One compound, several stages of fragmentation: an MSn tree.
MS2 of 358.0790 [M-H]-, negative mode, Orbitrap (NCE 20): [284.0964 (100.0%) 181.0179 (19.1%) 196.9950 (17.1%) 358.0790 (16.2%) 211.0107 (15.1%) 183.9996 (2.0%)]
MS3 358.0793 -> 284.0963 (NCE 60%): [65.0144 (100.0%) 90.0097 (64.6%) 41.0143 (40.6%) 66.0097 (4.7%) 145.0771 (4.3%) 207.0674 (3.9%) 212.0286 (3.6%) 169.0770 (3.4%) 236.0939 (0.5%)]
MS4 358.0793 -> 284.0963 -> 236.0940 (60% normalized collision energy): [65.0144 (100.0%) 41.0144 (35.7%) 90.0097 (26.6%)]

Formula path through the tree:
C16H16N5OS2- -(C2H2OS)-> C14H14N5S- -(CH4S)-> C13H10N5-
- Anyone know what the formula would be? C16H17N5OS2
- Top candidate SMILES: CSc1nc(N)nc(SCC(=O)Nc2c(C)cccc2C)c1C#N
- Identify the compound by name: 2-{[2-amino-5-cyano-6-(methylsulfanyl)-4-pyrimidinyl]sulfanyl}-N-(2,6-dimethylphenyl)acetamide
